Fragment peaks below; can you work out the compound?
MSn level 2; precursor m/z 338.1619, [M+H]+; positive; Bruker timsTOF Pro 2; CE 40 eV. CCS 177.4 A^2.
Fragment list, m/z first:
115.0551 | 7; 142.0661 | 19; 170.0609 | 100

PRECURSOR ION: C18H20N5O2+
FORMULA: C18H19N5O2
SMILES: COC1CC(c2ncn[nH]2)N(C(=O)c2cccc3ccc(C)nc23)C1
